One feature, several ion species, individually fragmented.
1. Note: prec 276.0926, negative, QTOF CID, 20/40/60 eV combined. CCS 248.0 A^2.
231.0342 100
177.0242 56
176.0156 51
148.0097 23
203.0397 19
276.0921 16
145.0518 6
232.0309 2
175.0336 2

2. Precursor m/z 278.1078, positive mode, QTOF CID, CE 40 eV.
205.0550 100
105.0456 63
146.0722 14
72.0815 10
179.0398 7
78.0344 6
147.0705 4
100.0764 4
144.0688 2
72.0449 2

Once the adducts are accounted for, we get 277.0999 from 276.0926 as [M-H]-, 277.1005 from 278.1078 as [M+H]+.
Provide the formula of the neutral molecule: C12H15N5OS. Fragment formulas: from the [M-H]- precursor, 231.0342 C10H7N4OS-, 203.0397 C9H7N4S-, 177.0242 C7H5N4S-, 145.0518 C7H5N4-. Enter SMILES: CC(Sc1n[nH]c(-c2ccccn2)n1)C(=O)N(C)C.
